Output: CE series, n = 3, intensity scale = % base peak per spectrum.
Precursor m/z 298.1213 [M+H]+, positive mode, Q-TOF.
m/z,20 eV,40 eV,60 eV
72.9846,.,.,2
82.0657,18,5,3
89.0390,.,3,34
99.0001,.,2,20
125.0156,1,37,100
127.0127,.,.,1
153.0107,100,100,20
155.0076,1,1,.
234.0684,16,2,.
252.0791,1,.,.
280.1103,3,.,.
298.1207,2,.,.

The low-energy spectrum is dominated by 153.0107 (C8H6ClO+), the high-energy spectrum by 125.0156 (C7H6Cl+).
1. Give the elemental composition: C15H20ClNO3
2. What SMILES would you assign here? CCOC1CC(O)(CNC(=O)c2cccc(C)c2Cl)C1
